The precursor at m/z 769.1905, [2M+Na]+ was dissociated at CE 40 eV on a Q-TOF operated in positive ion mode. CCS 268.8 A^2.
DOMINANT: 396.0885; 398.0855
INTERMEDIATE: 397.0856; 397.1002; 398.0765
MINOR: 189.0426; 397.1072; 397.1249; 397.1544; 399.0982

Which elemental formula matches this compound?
C19H17ClFN3O2
Which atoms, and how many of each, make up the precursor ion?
C38H34Cl2F2N6NaO4+
Structure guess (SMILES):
O=C(NCC(CO)c1cccc(Cl)c1)c1c[nH]nc1-c1ccccc1F
